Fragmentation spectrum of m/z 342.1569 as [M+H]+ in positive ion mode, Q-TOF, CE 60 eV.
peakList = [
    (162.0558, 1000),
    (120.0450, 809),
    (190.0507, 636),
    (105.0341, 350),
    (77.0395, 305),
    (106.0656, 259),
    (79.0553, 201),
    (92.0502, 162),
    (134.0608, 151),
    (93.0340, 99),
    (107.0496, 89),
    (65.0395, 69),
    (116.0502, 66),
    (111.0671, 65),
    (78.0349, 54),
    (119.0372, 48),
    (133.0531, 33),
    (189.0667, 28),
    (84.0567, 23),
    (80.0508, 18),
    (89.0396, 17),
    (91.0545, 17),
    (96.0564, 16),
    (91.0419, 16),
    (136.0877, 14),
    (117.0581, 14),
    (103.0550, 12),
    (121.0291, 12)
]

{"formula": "C17H19N5O3", "smiles": "Cc1nnc(CNC(=O)c2ccc3c(c2)N(C)C(=O)CO3)n1C1CC1"}
